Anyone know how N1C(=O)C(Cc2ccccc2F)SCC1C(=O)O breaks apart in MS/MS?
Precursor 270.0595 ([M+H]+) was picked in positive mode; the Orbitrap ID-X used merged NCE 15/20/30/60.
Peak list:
58.995; 303 / 60.998; 41 / 74.006; 51 / 86.006; 47 /
86.990; 51 / 87.013; 59 / 88.021; 37 / 91.054; 140 /
109.045; 757 / 115.008; 51 / 116.016; 47 / 118.065; 229 /
121.045; 41 / 138.071; 249 / 153.017; 566 / 196.059; 162 /
224.054; 52 / 225.038; 205 / 242.064; 1000 / 270.059; 927
